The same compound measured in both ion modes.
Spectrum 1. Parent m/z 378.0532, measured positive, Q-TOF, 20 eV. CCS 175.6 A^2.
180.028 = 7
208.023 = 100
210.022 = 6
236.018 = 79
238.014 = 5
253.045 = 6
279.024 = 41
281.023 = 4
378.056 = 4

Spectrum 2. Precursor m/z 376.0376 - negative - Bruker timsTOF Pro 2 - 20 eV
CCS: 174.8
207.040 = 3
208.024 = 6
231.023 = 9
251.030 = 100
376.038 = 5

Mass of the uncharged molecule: 377.0459 from 378.0532 as [M+H]+, 377.0449 from 376.0376 as [M-H]-.
{"formula": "C14H11F4N3O3S", "fragments": "from the [M-H]- precursor, 251.030 C11H8FN2O2S-; 231.023 C11H7N2O2S-; 208.024 C10H7FNOS-", "smiles": "O=C(Cn1c(-c2ccccc2F)csc1=O)NC(=O)NCC(F)(F)F"}
